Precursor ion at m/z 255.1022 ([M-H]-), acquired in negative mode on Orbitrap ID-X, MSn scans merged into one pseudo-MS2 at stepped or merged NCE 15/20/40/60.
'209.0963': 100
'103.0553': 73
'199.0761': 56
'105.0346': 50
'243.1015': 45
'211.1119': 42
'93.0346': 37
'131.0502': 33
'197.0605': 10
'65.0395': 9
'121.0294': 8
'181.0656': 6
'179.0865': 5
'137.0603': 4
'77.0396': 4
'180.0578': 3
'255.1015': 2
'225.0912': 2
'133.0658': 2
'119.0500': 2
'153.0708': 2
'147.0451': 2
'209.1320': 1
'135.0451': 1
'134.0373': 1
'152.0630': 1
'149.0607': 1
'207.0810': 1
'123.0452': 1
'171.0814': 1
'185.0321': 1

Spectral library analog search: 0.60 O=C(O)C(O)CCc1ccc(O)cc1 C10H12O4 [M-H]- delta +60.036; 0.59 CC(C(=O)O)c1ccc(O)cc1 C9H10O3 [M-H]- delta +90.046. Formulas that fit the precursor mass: C11H17ClN4O (+1.5 ppm), C16H16O3 (-1.8 ppm), C9H13FN6O2 (+4.2 ppm), C9H16N6OS (-4.5 ppm); 12 CHNOPSFCl formulas within 5 ppm. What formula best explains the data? C16H16O3. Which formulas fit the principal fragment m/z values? 209.0963 C15H13O-, 105.0346 C7H5O-, 103.0553 C8H7-. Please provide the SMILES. CC(C(=O)O)c1cccc(C(O)c2ccccc2)c1.
